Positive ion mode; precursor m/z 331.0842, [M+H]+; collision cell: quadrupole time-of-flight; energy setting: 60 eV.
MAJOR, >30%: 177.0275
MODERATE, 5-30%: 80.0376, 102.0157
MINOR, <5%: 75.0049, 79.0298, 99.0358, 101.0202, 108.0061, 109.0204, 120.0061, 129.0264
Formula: C13H13F3N4OS
Smiles: Cc1csc(N(C(=O)c2cc(C(F)(F)F)n(C)n2)C2CC2)n1
